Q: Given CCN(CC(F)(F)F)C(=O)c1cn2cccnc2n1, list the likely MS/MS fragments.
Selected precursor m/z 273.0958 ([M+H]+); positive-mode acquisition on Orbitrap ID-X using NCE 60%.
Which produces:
56.049 | 8% / 81.044 | 2% / 82.028 | 4% / 109.039 | 7% / 118.040 | 23% / 136.050 | 5% / 139.000 | 3% / 164.045 | 100%
